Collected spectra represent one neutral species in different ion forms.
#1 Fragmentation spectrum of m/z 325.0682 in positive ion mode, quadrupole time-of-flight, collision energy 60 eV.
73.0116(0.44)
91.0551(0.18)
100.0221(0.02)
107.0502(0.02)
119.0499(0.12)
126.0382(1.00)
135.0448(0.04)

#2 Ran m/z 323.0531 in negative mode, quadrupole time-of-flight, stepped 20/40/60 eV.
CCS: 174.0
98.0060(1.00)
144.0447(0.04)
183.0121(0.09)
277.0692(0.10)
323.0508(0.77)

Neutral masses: 324.0609 from 325.0682 as [M+H]+, 324.0604 from 323.0531 as [M-H]-.
{"formula": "C14H16N2O3S2", "fragments": "from the [M-H]- precursor, 183.0121 C8H7O3S-; 98.0060 C4H4NS-", "name": "N-[1-(5-methyl-1,3-thiazol-2-yl)ethyl]-2,3-dihydro-1-benzofuran-5-sulfonamide", "smiles": "Cc1cnc(C(C)NS(=O)(=O)c2ccc3c(c2)CCO3)s1"}
